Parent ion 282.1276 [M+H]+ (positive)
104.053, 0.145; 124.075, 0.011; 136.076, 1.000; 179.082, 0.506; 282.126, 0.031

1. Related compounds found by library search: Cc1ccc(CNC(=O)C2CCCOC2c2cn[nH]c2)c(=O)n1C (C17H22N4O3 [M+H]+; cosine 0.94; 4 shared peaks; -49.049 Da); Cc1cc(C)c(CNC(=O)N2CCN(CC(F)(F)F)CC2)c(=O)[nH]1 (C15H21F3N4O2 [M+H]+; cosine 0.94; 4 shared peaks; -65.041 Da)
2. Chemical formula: C13H19N3O2S
3. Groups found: urea; thioether; pyridine
4. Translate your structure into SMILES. Cc1cc(C)c(CNC(=O)N2CCSCC2)c(=O)[nH]1
5. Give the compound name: N-[(4,6-dimethyl-2-oxo-1,2-dihydropyridin-3-yl)methyl]thiomorpholine-4-carboxamide
6. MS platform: Bruker timsTOF Pro 2
7. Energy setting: 20 eV
8. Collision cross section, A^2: 166.2
